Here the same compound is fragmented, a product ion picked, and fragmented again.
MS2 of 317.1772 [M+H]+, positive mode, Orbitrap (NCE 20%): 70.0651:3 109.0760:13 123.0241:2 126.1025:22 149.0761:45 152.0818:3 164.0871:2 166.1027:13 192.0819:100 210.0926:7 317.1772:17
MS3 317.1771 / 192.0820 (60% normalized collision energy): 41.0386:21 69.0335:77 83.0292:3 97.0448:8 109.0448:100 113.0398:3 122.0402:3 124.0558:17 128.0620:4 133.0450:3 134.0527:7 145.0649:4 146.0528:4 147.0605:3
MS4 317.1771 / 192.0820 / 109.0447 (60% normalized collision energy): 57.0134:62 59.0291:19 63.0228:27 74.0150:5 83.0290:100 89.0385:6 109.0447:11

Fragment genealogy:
C17H22FN4O+, minus C6H11N3 gives C11H11FNO+, minus C4H5NO gives C7H6F+
Q: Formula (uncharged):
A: C17H21FN4O
Q: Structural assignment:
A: Cn1cc(CCNC(=O)N2CCCC2c2ccc(F)cc2)cn1
Q: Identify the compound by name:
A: 2-(4-fluorophenyl)-N-[2-(1-methyl-1H-pyrazol-4-yl)ethyl]pyrrolidine-1-carboxamide
